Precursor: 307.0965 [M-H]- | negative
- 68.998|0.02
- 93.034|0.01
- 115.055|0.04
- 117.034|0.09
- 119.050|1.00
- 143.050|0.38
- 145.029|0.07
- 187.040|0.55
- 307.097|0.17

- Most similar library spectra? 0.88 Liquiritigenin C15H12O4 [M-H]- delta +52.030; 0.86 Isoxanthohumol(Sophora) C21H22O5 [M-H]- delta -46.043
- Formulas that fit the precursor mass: C20H17FS (+0.9 ppm), C10H15F3N6S (+2.2 ppm), C19H16O4 (-3.5 ppm), C10H18FN4O4P (-3.9 ppm); 28 CHNOPSFCl formulas within 5 ppm
- Write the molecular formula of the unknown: C19H16O4
- Formula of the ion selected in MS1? C19H15O4-
- Top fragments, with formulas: 187.040 C11H7O3-; 143.050 C10H7O-; 119.050 C8H7O-
- Biosynthetic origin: Shikimates and Phenylpropanoids / Diarylheptanoids / Linear diarylheptanoids
- In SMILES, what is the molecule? c1cc(O)ccc1C=CC(=O)CC(=O)C=Cc1ccc(O)cc1
- State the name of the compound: Bisdemethoxycurcumin
- Producing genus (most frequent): Curcuma
- MS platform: Orbitrap ID-X
- CE: merged NCE 15/20/60
